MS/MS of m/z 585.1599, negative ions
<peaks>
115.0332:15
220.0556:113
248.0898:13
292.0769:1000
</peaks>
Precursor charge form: [2M-H]-. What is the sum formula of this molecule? C13H15N3O3S. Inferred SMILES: O=C(O)C(C)Sc1nnc(-c2ccc(OC)cc2)n1C. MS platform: Bruker timsTOF Pro 2. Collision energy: 20 eV. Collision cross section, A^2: 221.6.
